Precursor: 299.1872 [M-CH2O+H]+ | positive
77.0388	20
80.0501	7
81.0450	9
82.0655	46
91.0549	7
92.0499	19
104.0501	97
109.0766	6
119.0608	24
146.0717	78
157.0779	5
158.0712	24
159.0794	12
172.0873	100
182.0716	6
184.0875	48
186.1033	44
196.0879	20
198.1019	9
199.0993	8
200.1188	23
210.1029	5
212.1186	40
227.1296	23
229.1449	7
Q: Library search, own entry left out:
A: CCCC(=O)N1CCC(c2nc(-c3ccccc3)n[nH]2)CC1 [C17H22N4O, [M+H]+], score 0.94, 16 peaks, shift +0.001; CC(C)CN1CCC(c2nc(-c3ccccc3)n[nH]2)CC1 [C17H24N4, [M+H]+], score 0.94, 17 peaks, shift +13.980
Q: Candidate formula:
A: C18H24N4O2
Q: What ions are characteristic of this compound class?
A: 77.0388 = phenyl
Q: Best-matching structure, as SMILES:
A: CC(C)CCC(=O)N1CCOCC1c1ncnn1-c1ccccc1
Q: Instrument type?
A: Bruker timsTOF Pro 2
Q: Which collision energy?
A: 60 eV
Q: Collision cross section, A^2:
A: 170.1
